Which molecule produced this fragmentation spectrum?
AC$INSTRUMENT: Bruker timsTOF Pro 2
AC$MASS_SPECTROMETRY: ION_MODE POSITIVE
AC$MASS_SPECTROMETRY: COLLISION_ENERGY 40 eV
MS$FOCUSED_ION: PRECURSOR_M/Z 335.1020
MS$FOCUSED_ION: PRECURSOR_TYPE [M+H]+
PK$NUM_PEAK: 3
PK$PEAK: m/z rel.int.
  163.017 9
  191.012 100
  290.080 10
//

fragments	290.080 C13H12F4NO2+, 191.012 C8H3F4O+, 163.017 C7H3F4+
neutral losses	CH3NO (formamide (or NH3 + CO)) to 290.080
formula	C14H14F4N2O3
rdbe	7
smiles	NC(=O)C1(O)CCCN(C(=O)c2cc(F)cc(C(F)(F)F)c2)C1
